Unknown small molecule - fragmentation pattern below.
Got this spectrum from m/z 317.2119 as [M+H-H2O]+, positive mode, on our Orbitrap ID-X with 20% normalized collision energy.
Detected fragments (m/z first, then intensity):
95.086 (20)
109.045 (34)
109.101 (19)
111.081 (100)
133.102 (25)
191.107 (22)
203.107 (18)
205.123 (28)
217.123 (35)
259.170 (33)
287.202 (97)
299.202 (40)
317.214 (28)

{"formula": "C20H30O4", "class": "Lipids and lipid-like molecules > Prenol lipids", "smiles": "CC1=C(CCC2=CCOC2=O)C2(C)CCC(O)C(C)(CO)C2CC1", "name": "Deoxyandrographolide"}
